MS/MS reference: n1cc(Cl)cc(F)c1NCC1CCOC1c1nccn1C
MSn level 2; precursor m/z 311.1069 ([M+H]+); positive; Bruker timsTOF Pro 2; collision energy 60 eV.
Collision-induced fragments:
| mz | Int. |
| ---: | ---: |
| 107.0610 | 100 |
| 159.0124 | 99 |
| 129.9859 | 66 |
| 122.0843 | 65 |
| 121.0766 | 56 |
| 123.0919 | 48 |
| 135.0921 | 39 |
| 111.9954 | 26 |
CCS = 166.8
